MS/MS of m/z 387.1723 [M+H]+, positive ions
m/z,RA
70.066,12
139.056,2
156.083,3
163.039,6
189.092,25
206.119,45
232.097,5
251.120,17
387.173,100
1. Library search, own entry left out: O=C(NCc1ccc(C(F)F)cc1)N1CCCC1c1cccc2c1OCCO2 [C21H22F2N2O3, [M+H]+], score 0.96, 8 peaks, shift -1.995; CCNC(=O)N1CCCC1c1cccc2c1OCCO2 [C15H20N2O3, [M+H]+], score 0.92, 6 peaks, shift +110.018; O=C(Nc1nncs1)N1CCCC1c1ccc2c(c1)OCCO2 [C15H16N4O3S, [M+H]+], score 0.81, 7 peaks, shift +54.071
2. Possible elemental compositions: C21H23FN2O4 (+2.2 ppm), C11H24F2N8O3S (-2.6 ppm), C16H24ClFN6O2 (+4.4 ppm); 102 CHNOPSFCl formulas within 10 ppm
3. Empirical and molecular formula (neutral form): C21H23FN2O4
4. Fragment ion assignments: 251.120 C13H16FN2O2+; 232.097 C13H14NO3+; 70.066 C4H8N+
5. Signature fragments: 70.066 = pyrrolinium (proline/pyrrolidine immonium)
6. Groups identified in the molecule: methoxy, urea, benzene ring, pyrrolidine, aryl fluoride
7. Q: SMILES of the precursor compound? COc1cc(F)cc(CNC(=O)N2CCCC2c2cccc3c2OCCO3)c1
8. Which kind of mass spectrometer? Bruker timsTOF Pro 2
9. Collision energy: 20 eV
10. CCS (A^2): 187.7
